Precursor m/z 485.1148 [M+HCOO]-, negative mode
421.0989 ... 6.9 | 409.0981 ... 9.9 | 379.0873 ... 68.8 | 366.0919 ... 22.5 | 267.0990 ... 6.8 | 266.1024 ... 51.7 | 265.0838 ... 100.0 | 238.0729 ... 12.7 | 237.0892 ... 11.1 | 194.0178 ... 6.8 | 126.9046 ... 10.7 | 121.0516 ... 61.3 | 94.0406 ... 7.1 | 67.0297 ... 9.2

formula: C21H18ClFN6O2
precursor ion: C22H19ClFN6O4-
name: Ravoxertinib
smiles: c1cnn(C)c1Nc1nccc(-c2ccn(C(CO)c3ccc(Cl)c(F)c3)c(=O)c2)n1
instrument: Orbitrap ID-X
collision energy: NCE 60%
